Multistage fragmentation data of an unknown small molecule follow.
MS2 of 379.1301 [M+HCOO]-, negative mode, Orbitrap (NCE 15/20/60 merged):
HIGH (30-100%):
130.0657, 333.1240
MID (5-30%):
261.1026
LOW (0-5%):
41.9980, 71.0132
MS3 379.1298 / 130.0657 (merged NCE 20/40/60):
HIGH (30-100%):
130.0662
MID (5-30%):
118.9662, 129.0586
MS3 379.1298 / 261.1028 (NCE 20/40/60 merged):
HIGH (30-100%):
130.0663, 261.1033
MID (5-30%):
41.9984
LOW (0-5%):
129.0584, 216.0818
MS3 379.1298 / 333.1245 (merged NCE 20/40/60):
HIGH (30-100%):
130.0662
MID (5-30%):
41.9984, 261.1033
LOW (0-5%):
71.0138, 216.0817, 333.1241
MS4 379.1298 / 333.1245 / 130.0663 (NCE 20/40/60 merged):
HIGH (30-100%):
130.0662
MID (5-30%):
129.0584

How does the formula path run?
C21H19N2O5-, minus C12H11NO5 gives C9H8N-
C21H19N2O5-, minus C4H6O4 gives C17H13N2O-
C21H19N2O5-, minus CH2O2 gives C20H17N2O3-, minus C11H9NO3 gives C9H8N-
Give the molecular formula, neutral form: C20H18N2O3. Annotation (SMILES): c12ccccc1C(=O)N(CCC(=O)O)C2c1c(C)[nH]c2ccccc12.
